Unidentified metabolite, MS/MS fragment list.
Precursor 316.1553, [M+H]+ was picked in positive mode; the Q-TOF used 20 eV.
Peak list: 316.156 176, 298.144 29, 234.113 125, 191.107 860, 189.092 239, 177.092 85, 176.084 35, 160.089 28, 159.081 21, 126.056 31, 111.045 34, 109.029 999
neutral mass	315.1471
precursor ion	C18H22NO4+
fragments	234.113 C13H16NO3+; 191.107 C12H15O2+; 189.092 C12H13O2+; 177.092 C11H13O2+; 176.084 C11H12O2+; 126.056 C6H8NO2+; 111.045 C6H7O2+; 109.029 C6H5O2+
formula	C18H21NO4
rdbe	9
groups	amide; methoxy; benzene ring; furan
smiles	COc1cc(CC2CN(C(=O)c3occc3C)C2)cc(OC)c1
